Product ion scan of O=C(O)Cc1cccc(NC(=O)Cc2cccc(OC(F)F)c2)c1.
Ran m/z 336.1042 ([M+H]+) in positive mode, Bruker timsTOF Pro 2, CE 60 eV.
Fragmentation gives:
<peaks>
<Peak mz="180.083" intensity="25"/>
<Peak mz="165.072" intensity="29"/>
<Peak mz="157.047" intensity="90"/>
<Peak mz="109.045" intensity="67"/>
<Peak mz="107.050" intensity="45"/>
<Peak mz="106.066" intensity="100"/>
<Peak mz="79.054" intensity="35"/>
<Peak mz="77.039" intensity="60"/>
</peaks>
